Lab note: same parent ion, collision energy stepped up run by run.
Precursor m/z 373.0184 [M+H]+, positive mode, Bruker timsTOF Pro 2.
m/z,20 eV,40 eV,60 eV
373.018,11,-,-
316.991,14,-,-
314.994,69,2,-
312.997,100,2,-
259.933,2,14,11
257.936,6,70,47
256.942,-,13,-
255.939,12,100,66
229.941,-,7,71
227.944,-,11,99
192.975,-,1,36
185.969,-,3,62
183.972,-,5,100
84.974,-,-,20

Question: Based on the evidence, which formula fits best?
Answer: C15H14Cl2N2O3S
Question: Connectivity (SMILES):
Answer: COC(=O)C(C)(C)NC(=O)c1csc(-c2ccc(Cl)cc2Cl)n1
